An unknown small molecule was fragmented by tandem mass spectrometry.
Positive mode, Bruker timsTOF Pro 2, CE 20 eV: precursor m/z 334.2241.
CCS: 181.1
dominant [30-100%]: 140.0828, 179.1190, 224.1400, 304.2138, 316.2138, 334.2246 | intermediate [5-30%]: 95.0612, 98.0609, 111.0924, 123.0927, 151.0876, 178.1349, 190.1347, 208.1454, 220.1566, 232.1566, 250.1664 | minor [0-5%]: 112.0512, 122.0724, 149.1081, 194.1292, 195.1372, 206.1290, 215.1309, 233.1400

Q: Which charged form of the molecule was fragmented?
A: [M+H]+
Q: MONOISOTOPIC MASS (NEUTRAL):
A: 333.2165
Q: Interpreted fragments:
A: 316.2138 C17H26N5O+, 304.2138 C16H26N5O+, 224.1400 C11H18N3O2+, 179.1190 C10H15N2O+, 151.0876 C8H11N2O+, 140.0828 C6H10N3O+, 111.0924 C6H11N2+, 98.0609 C5H8NO+
Q: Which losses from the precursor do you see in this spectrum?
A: H2O (water) to 316.2138; CH2O (formaldehyde) to 304.2138
Q: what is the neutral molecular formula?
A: C17H27N5O2
Q: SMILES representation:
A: n1(C)nc(C)c(C2OCCC2NCc2noc(CC(C)C)n2)c1C
